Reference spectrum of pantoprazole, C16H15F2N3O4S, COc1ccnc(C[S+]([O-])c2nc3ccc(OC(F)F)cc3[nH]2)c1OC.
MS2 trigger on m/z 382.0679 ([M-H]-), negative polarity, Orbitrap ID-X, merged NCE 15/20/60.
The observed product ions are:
ions <- data.frame(peak_mz = c(102.0217, 115.0295, 147.0192, 161.0147, 161.9884, 162.0225, 178.0174, 178.9911, 209.9894, 229.9958, 382.0670),
  rel = c(3, 3, 2, 39, 7, 8, 4, 4, 7, 100, 2),
  ann = c("C6H2N2-", "C7H3N2-", NA, "C8H2FN2O-", NA, NA, NA, NA, NA, NA, "C16H14F2N3O4S-"))
